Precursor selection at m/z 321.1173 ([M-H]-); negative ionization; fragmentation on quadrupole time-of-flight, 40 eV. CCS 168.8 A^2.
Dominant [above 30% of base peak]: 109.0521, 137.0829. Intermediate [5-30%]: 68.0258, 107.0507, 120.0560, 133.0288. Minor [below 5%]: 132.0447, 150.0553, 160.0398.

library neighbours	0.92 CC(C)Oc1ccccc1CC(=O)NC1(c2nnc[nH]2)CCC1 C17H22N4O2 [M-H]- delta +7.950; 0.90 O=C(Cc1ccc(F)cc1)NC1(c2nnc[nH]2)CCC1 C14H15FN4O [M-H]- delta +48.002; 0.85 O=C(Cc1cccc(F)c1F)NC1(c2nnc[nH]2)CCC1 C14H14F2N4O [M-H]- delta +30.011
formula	C15H16F2N4O2
smiles	O=C(Cc1ccccc1OC(F)F)NC1(c2nnc[nH]2)CCC1
